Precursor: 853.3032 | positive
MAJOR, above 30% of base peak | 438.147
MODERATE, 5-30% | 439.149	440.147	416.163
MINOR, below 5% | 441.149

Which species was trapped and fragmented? [2M+Na]+
Molecular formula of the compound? C21H25N3O4S
Instrument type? Bruker timsTOF Pro 2
Energy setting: 20 eV
CCS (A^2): 283.0
